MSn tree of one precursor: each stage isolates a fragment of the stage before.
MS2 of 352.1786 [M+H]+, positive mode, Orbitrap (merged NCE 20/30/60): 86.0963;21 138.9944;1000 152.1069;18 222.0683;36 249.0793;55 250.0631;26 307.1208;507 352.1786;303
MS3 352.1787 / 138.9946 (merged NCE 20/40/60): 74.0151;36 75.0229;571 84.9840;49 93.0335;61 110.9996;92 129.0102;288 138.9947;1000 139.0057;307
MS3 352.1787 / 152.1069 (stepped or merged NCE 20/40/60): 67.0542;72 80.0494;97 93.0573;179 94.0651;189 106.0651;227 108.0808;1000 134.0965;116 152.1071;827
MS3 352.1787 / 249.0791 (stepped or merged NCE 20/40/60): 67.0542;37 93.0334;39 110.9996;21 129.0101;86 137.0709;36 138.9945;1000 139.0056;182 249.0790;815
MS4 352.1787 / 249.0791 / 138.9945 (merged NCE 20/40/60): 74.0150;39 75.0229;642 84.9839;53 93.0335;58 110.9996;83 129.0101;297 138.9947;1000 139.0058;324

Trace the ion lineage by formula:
C18H27ClN3O2+, minus C11H23N3O gives C7H4ClO+
C18H27ClN3O2+, minus C9H13ClN2O gives C9H14NO+
C18H27ClN3O2+, minus C5H13NO gives C13H14ClN2O+, minus C6H10N2 gives C7H4ClO+
Q: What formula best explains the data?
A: C18H26ClN3O2
Q: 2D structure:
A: CN(C)CCCNC(=O)C1CCN(C(=O)c2ccccc2Cl)CC1
